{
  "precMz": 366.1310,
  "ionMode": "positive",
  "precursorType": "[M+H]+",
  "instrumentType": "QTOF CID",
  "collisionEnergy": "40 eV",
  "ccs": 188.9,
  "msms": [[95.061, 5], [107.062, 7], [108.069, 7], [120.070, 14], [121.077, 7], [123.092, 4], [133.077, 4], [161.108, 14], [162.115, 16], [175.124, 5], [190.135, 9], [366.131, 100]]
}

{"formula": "C17H23N3O2S2", "smiles": "Cc1cc(S(=O)(=O)NCC2CCN(c3ccncc3)CC2)sc1C"}
